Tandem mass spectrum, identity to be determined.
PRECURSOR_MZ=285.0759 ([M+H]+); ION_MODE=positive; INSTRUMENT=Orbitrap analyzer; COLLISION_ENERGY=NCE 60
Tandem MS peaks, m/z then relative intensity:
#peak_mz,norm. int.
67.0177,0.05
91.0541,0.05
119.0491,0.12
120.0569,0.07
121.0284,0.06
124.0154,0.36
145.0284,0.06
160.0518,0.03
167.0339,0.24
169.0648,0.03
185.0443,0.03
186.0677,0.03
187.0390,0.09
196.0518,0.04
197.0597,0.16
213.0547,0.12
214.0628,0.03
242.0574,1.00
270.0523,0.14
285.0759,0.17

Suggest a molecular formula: C16H12O5. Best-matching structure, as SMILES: COc1cc(O)c2c(=O)cc(-c3ccc(O)cc3)oc2c1. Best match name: Genkwanin.
